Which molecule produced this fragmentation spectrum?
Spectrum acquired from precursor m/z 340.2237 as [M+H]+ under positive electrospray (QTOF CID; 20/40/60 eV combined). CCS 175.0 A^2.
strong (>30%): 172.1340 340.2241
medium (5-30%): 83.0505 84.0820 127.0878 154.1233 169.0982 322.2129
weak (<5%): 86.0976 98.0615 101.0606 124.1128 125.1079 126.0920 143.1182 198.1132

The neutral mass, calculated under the [M+H]+ assumption, is 340.2237 - 1.0073 = 339.2164 Da.
Accurate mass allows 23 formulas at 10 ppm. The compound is C17H29N3O4 (+1.8 ppm, 5 rings plus double bonds).
Here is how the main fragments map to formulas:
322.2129 C17H28N3O3+, loss of water (H2O)
172.1340 C9H18NO2+, loss of C8H12N2O2
169.0982 C8H13N2O2+, loss of C9H17NO2
154.1233 C9H16NO+, loss of C8H14N2O3
127.0878 C6H11N2O+, loss of C11H19NO3
126.0920 C7H12NO+, loss of C10H18N2O3
101.0606 C5H9O2+, loss of C12H21N3O2
84.0820 C5H10N+, loss of C12H20N2O4; tetrahydropyridinium (piperidine type)
83.0505 C5H7O+, loss of C12H23N3O3
Here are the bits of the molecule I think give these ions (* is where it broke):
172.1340 *N1CC(C)(C)OC2(CCOC2)C1
169.0982 *C(=O)NC1CCN(C(C)=O)CC1
126.0920 *C1CCN(C(C)=O)CC1
101.0606 *CC1(O*)CCOC1
With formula C17H29N3O4, the structure that explains the spectrum is CC(=O)N1CCC(NC(=O)N2CC(C)(C)OC3(CCOC3)C2)CC1.
